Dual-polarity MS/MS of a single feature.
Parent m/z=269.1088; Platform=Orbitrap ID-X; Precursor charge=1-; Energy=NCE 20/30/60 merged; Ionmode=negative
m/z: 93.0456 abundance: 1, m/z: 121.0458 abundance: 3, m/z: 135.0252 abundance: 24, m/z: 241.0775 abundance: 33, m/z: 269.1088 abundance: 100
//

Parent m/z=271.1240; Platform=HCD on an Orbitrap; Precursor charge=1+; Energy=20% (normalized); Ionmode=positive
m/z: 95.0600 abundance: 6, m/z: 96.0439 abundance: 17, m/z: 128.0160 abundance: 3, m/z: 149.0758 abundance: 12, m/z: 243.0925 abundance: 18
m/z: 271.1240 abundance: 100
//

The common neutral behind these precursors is 270.1161 from 269.1088 as [M-H]-, 270.1167 from 271.1240 as [M+H]+.
Question: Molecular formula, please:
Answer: C16H15FN2O
Question: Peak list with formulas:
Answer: from the [M+H]+ precursor, 243.0925 C14H12FN2O+, 149.0758 C10H10F+, 96.0439 C5H6NO+, 95.0600 C5H7N2+
Question: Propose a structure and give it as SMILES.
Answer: c1(F)ccc(C2(C(=O)Nc3ccncc3)CCC2)cc1
